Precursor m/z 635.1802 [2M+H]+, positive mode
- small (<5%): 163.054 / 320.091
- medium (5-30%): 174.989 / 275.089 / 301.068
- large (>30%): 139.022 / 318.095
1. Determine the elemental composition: C12H19N3O3S2
2. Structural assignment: Cc1cc(C)c(S(=O)(=O)N2CCCN(C(N)=O)CC2)s1
3. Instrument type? Bruker timsTOF Pro 2
4. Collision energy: stepped 20/40/60 eV
5. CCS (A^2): 240.7
